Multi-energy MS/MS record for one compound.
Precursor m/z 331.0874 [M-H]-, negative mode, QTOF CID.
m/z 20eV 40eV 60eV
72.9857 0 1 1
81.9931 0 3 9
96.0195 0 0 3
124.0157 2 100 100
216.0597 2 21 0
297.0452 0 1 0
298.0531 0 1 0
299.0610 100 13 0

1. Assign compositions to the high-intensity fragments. 299.0610 C14H11N4O2S-; 216.0597 C11H10N3S-
2. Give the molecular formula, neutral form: C15H16N4O3S
3. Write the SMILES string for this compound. COC(=O)NCC(=O)Nc1nnc(C2(c3ccccc3)CC2)s1
